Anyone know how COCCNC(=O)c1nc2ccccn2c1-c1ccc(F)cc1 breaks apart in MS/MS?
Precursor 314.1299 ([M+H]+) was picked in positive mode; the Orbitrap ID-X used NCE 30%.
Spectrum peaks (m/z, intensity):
minor [below 5%]	59.0488 [C3H7O+],238.0774 [C14H9FN3+],296.1195 [C17H15FN3O+]
moderate [5-30%]	239.0617 [C14H8FN2O+],282.1039 [C16H13FN3O+],314.1300 [C17H17FN3O2+]
major [above 30% of base peak]	257.0720
